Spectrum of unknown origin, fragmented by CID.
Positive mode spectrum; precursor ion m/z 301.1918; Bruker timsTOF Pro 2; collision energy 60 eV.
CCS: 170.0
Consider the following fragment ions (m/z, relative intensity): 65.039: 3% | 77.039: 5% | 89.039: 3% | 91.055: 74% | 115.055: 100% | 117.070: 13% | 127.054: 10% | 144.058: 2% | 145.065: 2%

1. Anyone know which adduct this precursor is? [M+H]+
2. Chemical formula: C18H24N2O2
3. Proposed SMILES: C#CCOc1ccccc1CN(C)C(C)C(=O)N1CCCC1
